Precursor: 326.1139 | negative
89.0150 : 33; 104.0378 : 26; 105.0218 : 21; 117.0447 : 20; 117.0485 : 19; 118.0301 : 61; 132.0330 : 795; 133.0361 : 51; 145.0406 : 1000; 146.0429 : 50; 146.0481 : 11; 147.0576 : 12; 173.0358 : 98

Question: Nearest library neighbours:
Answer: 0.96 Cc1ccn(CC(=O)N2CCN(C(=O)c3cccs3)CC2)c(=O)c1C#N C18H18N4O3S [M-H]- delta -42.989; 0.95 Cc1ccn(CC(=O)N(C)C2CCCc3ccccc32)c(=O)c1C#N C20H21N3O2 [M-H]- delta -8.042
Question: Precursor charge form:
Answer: [M-H]-
Question: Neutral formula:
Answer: C15H16F3N3O2
Question: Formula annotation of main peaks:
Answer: 173.0358 C9H5N2O2-, 145.0406 C8H5N2O-, 132.0330 C7H4N2O-, 118.0301 C7H4NO-, 89.0150 C5HN2-
Question: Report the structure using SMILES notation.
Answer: c1(C)ccn(CC(=O)N2CCCC(C(F)(F)F)C2)c(=O)c1C#N
Question: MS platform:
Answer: Bruker timsTOF Pro 2
Question: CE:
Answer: 40 eV
Question: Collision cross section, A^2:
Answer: 168.5
